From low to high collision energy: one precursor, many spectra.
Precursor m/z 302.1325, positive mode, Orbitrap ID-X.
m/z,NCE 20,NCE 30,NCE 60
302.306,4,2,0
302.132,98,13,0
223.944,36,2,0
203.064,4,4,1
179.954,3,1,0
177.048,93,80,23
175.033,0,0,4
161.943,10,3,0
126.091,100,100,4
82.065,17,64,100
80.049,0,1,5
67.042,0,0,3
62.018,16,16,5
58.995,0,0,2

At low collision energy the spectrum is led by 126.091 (C7H12NO+); at high energy, 82.065 (C5H8N+) takes over.
- Adduct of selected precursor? [M+H]+
- Peak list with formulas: 177.048 C9H9N2S+; 126.091 C7H12NO+; 82.065 C5H8N+
- Molecular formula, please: C16H19N3OS
- Enter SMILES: C1CNCC1CCC(=O)Nc1ccc(-c2nccs2)cc1
